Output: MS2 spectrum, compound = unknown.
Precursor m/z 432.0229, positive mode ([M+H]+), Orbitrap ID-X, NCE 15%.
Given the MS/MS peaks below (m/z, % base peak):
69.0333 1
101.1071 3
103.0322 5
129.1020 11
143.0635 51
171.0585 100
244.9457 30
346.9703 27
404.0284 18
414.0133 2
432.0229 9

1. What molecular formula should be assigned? C15H18IN3O2S
2. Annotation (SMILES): CCC1C(=O)NCCN1C(=S)NC(=O)c1ccc(C)c(I)c1
